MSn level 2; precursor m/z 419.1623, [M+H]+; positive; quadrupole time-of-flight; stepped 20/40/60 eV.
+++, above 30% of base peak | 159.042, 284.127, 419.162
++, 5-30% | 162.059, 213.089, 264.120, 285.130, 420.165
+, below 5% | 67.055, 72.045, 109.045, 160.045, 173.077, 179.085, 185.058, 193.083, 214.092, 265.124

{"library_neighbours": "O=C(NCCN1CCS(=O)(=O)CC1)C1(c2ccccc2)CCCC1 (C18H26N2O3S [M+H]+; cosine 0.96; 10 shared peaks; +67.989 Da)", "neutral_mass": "418.1538", "formula": "C19H25F3N2O3S", "name": "N-[2-(1,1-dioxo-1lambda6-thiomorpholin-4-yl)ethyl]-1-[3-(trifluoromethyl)phenyl]cyclopentane-1-carboxamide", "smiles": "N1(CCNC(=O)C2(c3cccc(C(F)(F)F)c3)CCCC2)CCS(=O)(=O)CC1"}
